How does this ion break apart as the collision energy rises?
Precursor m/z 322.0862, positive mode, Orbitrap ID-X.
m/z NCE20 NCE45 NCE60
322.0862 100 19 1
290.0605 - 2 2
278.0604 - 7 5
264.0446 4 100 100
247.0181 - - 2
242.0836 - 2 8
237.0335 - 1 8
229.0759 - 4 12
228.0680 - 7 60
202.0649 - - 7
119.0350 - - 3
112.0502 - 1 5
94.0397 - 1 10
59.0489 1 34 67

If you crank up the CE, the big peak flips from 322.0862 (C14H14ClFN5O+) to 264.0446 (C11H8ClFN5+).
What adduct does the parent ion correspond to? [M+H]+
Peak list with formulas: 264.0446 C11H8ClFN5+, 228.0680 C11H7FN5+, 59.0489 C3H7O+
Formula: C14H13ClFN5O
SMILES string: COCCn1cnc2c(Nc3ccc(Cl)c(F)c3)ncnc21
